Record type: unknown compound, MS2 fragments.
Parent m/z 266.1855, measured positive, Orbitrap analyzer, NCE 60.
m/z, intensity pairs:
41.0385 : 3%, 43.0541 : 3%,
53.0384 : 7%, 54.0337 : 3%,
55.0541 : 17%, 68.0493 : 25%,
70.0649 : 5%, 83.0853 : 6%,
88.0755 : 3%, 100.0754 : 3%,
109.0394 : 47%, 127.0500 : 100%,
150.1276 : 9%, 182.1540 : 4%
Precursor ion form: [M+H]+. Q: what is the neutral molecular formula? C14H23N3O2. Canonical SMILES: CCC(CC)n1nc(C(=O)N2CC(C)(O)C2)cc1C.
